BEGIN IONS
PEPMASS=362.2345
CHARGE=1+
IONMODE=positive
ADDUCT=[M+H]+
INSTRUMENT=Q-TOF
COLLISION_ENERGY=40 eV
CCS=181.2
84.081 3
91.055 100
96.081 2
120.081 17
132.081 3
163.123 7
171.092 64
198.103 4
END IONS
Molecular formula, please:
C22H27N5
Structure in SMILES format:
c1cccc(Cn2cc(CNCC3CCN(C)C3c3cccnc3)cn2)c1
